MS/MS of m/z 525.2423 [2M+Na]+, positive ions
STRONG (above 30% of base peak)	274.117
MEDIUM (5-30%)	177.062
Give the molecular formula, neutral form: C12H17N3O3
Identify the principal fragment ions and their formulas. 274.117 C12H17N3NaO3+
Instrument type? Bruker timsTOF Pro 2
CE: stepped 20/40/60 eV
CCS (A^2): 214.8
